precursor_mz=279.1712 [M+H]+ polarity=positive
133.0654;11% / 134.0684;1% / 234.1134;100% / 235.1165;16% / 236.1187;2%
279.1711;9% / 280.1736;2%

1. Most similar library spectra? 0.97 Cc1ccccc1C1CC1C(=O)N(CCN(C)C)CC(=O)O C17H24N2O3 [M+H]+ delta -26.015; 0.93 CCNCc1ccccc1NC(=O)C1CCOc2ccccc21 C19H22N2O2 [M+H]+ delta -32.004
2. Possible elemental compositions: C8H22N8OS (+0.7 ppm), C15H22N2O3 (+3.2 ppm), C10H23ClN6O (+6.2 ppm); 14 CHNOPSFCl formulas within 10 ppm
3. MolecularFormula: C15H22N2O3
4. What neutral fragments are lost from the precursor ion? C2H7N (dimethylamine or ethylamine) to 234.1134
5. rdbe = 6
6. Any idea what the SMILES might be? Cc1ccc(C)c(C(=O)N(CCN(C)C)CC(=O)O)c1
7. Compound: 2-{N-[2-(dimethylamino)ethyl]-1-(2,5-dimethylphenyl)formamido}acetic acid
8. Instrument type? Bruker timsTOF Pro 2
9. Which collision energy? 20 eV
10. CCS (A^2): 164.5
